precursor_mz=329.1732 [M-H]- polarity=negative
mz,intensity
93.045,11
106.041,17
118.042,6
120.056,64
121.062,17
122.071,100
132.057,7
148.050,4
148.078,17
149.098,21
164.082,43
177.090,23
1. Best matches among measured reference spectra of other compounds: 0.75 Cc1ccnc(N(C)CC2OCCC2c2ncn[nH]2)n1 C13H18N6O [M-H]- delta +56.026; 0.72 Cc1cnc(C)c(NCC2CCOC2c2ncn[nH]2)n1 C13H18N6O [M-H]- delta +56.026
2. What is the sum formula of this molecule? C16H22N6O2
3. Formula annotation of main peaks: 164.082 C8H10N3O-; 122.071 C6H8N3-; 120.056 C6H6N3-
4. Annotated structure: C1(n2cc(C(=O)N3CC(OC)CC3c3nc(C)n[nH]3)cn2)CCC1
5. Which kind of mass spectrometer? Bruker timsTOF Pro 2
6. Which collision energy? 40 eV
7. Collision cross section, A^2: 190.0
